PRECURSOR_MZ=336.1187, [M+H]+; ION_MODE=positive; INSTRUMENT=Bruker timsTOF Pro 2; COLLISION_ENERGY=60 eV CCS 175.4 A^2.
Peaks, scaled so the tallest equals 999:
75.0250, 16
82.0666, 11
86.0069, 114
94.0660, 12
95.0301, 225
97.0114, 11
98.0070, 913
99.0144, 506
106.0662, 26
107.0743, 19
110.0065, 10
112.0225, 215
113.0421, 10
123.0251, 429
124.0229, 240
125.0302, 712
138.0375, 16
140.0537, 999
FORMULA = C16H18FN3O2S
SMILES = CCC(C)(NC(=O)CNC(=O)c1cccc(F)c1)c1nccs1
NAME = 2-[(3-fluorophenyl)formamido]-N-[2-(1,3-thiazol-2-yl)butan-2-yl]acetamide
